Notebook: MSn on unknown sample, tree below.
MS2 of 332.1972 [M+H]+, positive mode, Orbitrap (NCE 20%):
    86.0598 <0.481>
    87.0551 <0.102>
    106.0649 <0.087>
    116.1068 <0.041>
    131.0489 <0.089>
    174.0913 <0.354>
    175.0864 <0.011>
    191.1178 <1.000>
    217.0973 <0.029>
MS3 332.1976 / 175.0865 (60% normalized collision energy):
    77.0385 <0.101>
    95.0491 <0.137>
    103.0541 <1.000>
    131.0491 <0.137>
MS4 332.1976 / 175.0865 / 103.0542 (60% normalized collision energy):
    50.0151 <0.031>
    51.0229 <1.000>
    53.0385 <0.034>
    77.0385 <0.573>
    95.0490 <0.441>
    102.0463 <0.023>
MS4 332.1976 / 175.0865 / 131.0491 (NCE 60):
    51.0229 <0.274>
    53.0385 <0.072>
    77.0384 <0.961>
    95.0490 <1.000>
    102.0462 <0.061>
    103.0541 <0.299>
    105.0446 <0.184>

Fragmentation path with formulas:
C18H26N3O3+, minus C8H15NO2 gives C10H11N2O+, minus C2H4N2O gives C8H7+
C18H26N3O3+, minus C8H15NO2 gives C10H11N2O+, minus CH4N2 gives C9H7O+
What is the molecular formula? C18H25N3O3. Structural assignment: O=C1CC(c2ccccc2)N(C(=O)NC2CCC(O)CC2)CCN1.
